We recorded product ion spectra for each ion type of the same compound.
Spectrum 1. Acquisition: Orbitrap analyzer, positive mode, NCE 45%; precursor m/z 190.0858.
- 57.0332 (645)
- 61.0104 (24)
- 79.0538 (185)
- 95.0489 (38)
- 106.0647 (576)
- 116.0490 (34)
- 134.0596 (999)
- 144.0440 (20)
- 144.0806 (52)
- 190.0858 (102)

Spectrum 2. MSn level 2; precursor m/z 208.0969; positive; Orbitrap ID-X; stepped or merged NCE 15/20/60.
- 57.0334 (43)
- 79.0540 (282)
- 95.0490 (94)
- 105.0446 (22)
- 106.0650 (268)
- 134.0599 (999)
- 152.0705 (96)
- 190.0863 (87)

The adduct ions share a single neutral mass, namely 207.0891 from 190.0858 as [M+H-H2O]+, 207.0896 from 208.0969 as [M+H]+.
1. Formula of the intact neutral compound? C11H13NO3
2. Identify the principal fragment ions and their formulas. from the [M+H-H2O]+ precursor, 144.0806 C10H10N+; 134.0596 C8H8NO+; 106.0647 C7H8N+; 79.0538 C6H7+; 57.0332 C3H5O+
3. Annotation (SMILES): CCC(=O)Nc1c(C)cccc1C(=O)O
